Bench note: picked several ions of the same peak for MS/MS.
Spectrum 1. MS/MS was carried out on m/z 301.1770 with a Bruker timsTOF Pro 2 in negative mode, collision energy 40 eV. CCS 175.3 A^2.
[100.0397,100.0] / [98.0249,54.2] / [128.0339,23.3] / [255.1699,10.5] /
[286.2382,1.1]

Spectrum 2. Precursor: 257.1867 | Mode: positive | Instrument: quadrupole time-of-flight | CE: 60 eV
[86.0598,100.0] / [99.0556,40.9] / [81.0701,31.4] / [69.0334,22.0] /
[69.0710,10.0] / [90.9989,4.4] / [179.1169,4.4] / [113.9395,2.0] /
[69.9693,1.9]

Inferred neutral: 256.1788 from 301.1770 as [M+HCOO]-, 256.1794 from 257.1867 as [M+H]+
{"formula": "C13H24N2O3", "fragments": "from the [M+H]+ precursor, 99.0556 C4H7N2O+; 86.0598 C4H8NO+; 81.0701 C6H9+; 69.0710 C5H9+; 69.0334 C4H5O+", "smiles": "O=C(NCC1CCCCCC1)NC1COCC1O"}
